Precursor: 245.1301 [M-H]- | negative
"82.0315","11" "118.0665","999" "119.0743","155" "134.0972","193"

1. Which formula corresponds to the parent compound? C14H18N2O2
2. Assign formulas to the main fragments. 134.0972 C9H12N-; 119.0743 C8H9N-; 118.0665 C8H8N-
3. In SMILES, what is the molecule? CC(C)c1cccc(NC(=O)C2CCC(=O)N2)c1
4. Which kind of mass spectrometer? Bruker timsTOF Pro 2
5. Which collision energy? 60 eV
6. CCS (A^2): 165.4
